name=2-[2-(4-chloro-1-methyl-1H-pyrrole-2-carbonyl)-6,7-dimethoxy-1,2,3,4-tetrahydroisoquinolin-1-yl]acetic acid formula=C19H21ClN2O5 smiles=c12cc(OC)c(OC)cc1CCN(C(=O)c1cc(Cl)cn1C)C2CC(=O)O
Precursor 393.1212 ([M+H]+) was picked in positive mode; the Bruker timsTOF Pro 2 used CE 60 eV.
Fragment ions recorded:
Peak  m/e  RelativeIntensity  label
1  142.0062  100  C6H5ClNO+
2  114.0115  25  C5H5ClN+
3  87.0005  12
4  78.0353  8  C5H4N+
5  176.0712  3  C10H10NO2+
6  192.1024  3  C11H14NO2+
7  158.0730  3
8  185.0840  3  C9H14ClN2+
CCS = 195.1
